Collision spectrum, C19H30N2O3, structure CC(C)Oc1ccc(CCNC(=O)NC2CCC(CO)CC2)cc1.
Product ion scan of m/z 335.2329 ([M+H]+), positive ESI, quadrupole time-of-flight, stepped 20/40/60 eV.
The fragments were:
mass/charge & Relative [%] & ion \\
121.0654 & 100 & C8H9O+ \\
163.1123 & 69 & C11H15O+ \\
180.1388 & 21 & C11H18NO+ \\
103.0549 & 15 & C8H7+ \\
335.2335 & 15 & C19H31N2O3+ \\
77.0393 & 13 & C6H5+ \\
93.0706 & 11 & C7H9+ \\
91.0550 & 11 & C7H7+ \\
95.0864 & 6 & C7H11+ \\
